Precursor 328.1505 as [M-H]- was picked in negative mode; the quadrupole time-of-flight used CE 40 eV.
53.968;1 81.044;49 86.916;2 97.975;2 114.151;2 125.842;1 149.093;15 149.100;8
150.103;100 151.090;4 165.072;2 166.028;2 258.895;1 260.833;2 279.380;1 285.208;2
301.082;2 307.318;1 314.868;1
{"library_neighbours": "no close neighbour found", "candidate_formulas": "C15H24FN3O2S (+1.4 ppm), C12H23ClF3N5 (-5.0 ppm), C10H27N5O3S2 (+6.8 ppm), C13H28ClNO6 (-8.3 ppm); 39 CHNOPSFCl formulas within 10 ppm", "formula": "C15H24FN3O2S", "groups": "sulfonamide; piperidine; pyrazole", "name": "rac-1-{[(1R,2R)-2-(fluoromethyl)cyclopentyl]methanesulfonyl}-3-(1H-pyrazol-5-yl)piperidine", "smiles": "O=S(=O)(CC1CCCC1CF)N1CCCC(c2ccn[nH]2)C1"}
